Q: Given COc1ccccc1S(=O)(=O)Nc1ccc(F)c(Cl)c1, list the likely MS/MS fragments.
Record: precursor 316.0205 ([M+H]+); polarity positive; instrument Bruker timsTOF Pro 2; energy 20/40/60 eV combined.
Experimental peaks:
SMALL PEAKS [0-5%]: 79.052 | MID-SIZE PEAKS [5-30%]: 79.055 90.974 108.025 109.032 123.044 | BIG PEAKS [30-100%]: 77.039 116.990 132.002 144.001 159.996 171.011 207.963
CCS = 165.4
